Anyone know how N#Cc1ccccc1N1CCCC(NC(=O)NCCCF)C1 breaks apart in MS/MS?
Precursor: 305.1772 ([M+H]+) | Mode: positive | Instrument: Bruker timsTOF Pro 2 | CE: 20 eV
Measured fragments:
Intense [> 30 %]	228.114 [C13H14N3O+],185.108 [C9H14FN2O+]
Moderate [5–30 %]	202.135 [C9H17FN3O+],305.178 [C16H22FN4O+],78.071 [C3H9FN+]
Ion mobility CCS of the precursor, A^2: 169.8
